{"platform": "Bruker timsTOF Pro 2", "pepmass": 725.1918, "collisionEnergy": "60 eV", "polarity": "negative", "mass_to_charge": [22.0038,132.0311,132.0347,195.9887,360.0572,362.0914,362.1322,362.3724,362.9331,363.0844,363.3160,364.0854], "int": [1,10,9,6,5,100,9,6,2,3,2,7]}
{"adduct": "[2M-H]-", "formula": "C15H17N5O4S", "name": "5-{[2-(1-methyl-1H-pyrazol-4-yl)morpholin-4-yl]sulfonyl}-2,3-dihydro-1H-1,3-benzodiazol-2-one", "smiles": "Cn1cc(C2CN(S(=O)(=O)c3ccc4[nH]c(=O)[nH]c4c3)CCO2)cn1"}
